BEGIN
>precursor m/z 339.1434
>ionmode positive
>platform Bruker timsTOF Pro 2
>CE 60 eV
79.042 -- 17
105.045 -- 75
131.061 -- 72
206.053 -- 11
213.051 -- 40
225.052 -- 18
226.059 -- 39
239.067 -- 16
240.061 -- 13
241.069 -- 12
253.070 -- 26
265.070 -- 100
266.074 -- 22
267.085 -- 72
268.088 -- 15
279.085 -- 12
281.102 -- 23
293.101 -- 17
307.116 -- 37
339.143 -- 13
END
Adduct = [M+H]+
Neutral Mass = 338.1354
Precursor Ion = C16H18F3N4O+
Fragments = 267.085 C12H10F3N4+; 265.070 C12H8F3N4+; 226.059 C10H7F3N3+
Formula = C16H17F3N4O
Rdbe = 9
Groups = alcohol; pyridine; pyrrolidine; pyrimidine; trifluoromethyl
Name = {5-methyl-1-[2-(pyridin-4-yl)-6-(trifluoromethyl)pyrimidin-4-yl]pyrrolidin-3-yl}methanol
Smiles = CC1CC(CO)CN1c1cc(C(F)(F)F)nc(-c2ccncc2)n1
